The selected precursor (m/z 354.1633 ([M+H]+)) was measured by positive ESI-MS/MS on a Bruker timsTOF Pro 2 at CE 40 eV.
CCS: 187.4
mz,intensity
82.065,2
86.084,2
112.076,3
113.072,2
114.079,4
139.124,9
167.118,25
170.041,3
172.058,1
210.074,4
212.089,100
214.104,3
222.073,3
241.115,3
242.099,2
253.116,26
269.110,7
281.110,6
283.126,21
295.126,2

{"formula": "C17H21F2N3O3", "smiles": "CN1CCN(C2CCCN(c3ccc(OC(F)F)cc3)C2=O)CC1=O"}
